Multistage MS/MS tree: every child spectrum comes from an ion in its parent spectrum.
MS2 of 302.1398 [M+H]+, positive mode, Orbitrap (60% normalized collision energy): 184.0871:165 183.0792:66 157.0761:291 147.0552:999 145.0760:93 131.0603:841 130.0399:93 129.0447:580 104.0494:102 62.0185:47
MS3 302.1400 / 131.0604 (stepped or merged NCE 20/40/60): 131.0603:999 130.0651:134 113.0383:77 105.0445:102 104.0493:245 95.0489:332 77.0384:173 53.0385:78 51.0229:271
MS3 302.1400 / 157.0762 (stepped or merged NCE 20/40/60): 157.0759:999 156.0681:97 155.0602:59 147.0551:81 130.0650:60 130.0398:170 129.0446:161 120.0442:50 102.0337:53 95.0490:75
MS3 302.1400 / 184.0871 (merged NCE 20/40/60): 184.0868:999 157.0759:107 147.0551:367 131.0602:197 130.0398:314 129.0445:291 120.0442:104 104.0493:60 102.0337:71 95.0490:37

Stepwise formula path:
C18H16N5+, minus C10H9N3 gives C8H7N2+
C18H16N5+, minus C8H7N3 gives C10H9N2+
C18H16N5+, minus C7H6N2 gives C11H10N3+
formula	C18H15N5
smiles	c1ccc2nc(N3CC(n4cnc5ccccc54)C3)cnc2c1
